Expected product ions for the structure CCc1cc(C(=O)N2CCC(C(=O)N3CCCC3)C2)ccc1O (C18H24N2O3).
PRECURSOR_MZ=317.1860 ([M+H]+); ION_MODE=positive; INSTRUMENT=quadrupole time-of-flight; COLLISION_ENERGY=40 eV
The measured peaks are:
{pk 77.039 55; pk 84.081 81; pk 91.055 51; pk 93.070 21; pk 98.061 53; pk 103.055 67; pk 121.065 65; pk 140.107 251; pk 149.060 1000; pk 169.134 225}
